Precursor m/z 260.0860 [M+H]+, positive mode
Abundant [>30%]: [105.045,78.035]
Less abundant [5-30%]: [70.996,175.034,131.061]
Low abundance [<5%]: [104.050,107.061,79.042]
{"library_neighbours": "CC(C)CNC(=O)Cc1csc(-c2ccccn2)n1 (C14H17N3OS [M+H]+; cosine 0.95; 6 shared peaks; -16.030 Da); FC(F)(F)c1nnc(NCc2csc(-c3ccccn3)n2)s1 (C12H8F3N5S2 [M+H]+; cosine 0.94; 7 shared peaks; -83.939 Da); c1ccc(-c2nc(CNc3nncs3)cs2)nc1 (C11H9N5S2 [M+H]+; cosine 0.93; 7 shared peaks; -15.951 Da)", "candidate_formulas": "C13H13N3OS (+3.1 ppm), C18H10FN (-3.9 ppm), C10H11F2N3O3 (+7.2 ppm), C15H14ClNO (+9.0 ppm); 26 CHNOPSFCl formulas within 10 ppm", "formula": "C13H13N3OS", "fragments": "175.034 C9H7N2S+, 78.035 C5H4N+", "groups": "amide; pyridine; thiazole", "smiles": "C=CCNC(=O)Cc1csc(-c2ccccn2)n1", "instrument": "Bruker timsTOF Pro 2", "collision_energy": "60 eV", "ccs": "157.3"}
